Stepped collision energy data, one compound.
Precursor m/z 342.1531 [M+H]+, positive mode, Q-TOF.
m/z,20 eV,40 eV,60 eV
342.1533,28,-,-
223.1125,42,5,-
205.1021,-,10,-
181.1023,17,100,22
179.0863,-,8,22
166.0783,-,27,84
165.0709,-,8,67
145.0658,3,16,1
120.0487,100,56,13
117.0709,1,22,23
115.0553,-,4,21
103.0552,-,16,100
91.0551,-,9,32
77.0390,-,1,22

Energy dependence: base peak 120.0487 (C4H10NOS+) at low CE -> 103.0552 (C8H7+) at high CE.
What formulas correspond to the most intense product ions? 223.1125 C16H15O+; 181.1023 C14H13+; 179.0863 C14H11+; 145.0658 C10H9O+; 120.0487 C4H10NOS+; 117.0709 C9H9+; 115.0553 C9H7+; 103.0552 C8H7+
Based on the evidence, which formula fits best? C20H23NO2S
Annotation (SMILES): c1ccccc1C(CC(=O)N1CCS(=O)CC1)Cc1ccccc1
